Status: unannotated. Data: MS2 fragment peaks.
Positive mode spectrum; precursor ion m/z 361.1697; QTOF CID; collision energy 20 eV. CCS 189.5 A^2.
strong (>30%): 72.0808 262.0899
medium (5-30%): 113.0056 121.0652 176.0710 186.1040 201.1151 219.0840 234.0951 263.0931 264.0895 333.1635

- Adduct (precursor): [M+H]+
- Identify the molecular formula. C18H24N4O2S
- What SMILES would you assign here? CCc1nnsc1C(=O)NCC(c1ccc(OC)cc1)N1CCCC1
